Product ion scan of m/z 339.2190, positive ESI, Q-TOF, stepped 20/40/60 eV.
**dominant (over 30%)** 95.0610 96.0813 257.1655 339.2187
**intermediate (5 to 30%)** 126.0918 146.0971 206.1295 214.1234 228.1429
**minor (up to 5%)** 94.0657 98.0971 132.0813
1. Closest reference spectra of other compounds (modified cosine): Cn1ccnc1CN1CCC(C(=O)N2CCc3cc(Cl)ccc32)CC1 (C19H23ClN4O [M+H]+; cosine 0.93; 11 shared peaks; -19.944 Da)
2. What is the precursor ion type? [M+H]+
3. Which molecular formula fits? C20H26N4O
4. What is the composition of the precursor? C20H27N4O+
5. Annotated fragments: 257.1655 C16H21N2O+; 96.0813 C6H10N+; 95.0610 C5H7N2+
6. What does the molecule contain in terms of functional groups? amide; tertiary amine; benzene ring; piperidine; imidazole
7. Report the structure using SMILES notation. CC1Cc2ccccc2N1C(=O)C1CCN(Cc2nccn2C)CC1
